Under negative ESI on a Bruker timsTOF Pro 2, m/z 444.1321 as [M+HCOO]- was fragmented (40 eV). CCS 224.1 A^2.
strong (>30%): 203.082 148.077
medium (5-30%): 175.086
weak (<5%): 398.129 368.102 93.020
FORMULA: C21H22ClN3O3
PRECURSOR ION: C22H23ClN3O5-
SMILES: O=C(NCc1ccnc(OCC2CC2)c1)c1cc(N2CCCC2=O)ccc1Cl
NAME: 2-chloro-N-{[2-(cyclopropylmethoxy)pyridin-4-yl]methyl}-5-(2-oxopyrrolidin-1-yl)benzamide
